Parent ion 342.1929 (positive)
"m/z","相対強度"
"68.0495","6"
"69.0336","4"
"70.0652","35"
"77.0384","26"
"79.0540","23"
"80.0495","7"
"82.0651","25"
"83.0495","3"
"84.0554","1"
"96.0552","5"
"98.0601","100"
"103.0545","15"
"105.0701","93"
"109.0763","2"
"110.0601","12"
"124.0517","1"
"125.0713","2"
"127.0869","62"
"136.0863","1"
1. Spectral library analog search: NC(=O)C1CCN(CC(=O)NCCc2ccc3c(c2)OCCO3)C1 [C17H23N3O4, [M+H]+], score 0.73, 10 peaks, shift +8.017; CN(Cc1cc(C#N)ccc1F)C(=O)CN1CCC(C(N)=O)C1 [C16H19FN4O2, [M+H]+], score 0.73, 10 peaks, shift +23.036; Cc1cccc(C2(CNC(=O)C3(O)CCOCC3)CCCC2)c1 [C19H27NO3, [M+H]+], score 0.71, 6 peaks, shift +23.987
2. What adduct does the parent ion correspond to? [M+H]+
3. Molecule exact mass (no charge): 341.1852
4. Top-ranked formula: C18H23N5O2
5. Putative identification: 1-[({2-[(3-methylphenyl)methyl]-2,3-dihydro-1H-pyrazol-3-ylidene}carbamoyl)methyl]pyrrolidine-3-carboxamide
6. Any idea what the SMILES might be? Cc1cccc(Cn2[nH]ccc2=NC(=O)CN2CCC(C(N)=O)C2)c1
7. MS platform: Bruker timsTOF Pro 2
8. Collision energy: 60 eV
9. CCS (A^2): 177.3
